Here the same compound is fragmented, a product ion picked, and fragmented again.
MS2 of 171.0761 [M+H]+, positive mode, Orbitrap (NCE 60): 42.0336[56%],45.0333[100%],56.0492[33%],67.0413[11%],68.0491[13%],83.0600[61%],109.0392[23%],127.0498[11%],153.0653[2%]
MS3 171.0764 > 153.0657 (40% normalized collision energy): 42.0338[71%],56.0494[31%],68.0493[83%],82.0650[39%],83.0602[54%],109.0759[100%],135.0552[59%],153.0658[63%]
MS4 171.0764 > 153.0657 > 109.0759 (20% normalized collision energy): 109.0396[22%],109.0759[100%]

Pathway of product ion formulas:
C7H11N2O3+ -(H2O)-> C7H9N2O2+ -(CO2)-> C6H9N2+
Assigned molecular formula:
C7H10N2O3
Which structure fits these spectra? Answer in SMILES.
Cc1c(C(=O)O)cnn1CCO
